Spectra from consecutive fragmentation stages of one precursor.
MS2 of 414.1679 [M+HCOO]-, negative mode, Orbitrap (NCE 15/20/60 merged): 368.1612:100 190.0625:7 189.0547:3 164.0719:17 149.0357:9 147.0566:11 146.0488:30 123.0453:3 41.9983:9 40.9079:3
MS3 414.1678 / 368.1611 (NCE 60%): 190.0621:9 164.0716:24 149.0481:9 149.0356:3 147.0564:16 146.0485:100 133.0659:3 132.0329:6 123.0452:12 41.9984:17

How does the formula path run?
C21H24N3O6-, minus CH2O2 gives C20H22N3O4-
Formula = C20H23N3O4
Smiles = COc1cc(C)c(C(C)NC(=O)c2ccc3[nH]c(=O)n(C)c3c2)cc1OC
